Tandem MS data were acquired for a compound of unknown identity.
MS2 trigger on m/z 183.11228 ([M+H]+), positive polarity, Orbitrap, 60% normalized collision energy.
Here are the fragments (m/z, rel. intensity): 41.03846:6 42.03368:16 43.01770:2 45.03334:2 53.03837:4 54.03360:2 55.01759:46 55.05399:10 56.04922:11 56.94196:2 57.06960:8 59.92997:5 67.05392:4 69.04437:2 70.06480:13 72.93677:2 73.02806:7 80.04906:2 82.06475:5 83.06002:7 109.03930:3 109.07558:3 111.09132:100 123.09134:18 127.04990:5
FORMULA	C9H14N2O2
SMILES	Cc1nn(CCC(=O)O)c(C)c1C
